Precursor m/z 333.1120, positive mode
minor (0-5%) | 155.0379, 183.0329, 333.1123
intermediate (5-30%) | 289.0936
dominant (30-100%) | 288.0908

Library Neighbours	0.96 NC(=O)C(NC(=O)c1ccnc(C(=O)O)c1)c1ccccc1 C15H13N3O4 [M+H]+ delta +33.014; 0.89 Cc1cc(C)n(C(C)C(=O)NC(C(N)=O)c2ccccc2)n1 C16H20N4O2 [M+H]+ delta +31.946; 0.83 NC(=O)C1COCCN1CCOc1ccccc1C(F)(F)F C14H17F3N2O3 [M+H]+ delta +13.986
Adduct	[M+H]+
Neutral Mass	332.1040
Candidate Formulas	C16H17ClN4O2 (+2.2 ppm), C14H22ClN2O3P (-2.8 ppm), C16H19F3O2S (-3.2 ppm), C14H21FN2O2S2 (+5.6 ppm); 81 CHNOPSFCl formulas within 10 ppm
Formula	C16H17ClN4O2
Precursor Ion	C16H18ClN4O2+
Neutral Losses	CH3NO (formamide (or NH3 + CO)) to 288.0908
Rdbe	10
Smiles	CC(C)c1ncc(Cl)c(C(=O)NC(C(N)=O)c2ccccc2)n1
Name	2-{[5-chloro-2-(propan-2-yl)pyrimidin-4-yl]formamido}-2-phenylacetamide
Instrument	Bruker timsTOF Pro 2
Collision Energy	20 eV
Ccs	178.1
